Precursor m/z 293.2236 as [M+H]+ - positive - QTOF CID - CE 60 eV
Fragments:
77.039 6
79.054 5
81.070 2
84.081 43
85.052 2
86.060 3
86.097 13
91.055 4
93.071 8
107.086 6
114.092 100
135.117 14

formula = C17H28N2O2
smiles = CCN1CCOCC1C(=O)NC1C2CC3CC(C2)CC1C3
